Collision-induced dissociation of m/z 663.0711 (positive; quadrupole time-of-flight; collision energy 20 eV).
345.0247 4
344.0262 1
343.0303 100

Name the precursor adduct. [2M+Na]+
Determine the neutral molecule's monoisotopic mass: 320.0402
Candidate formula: C13H12N4O2S2
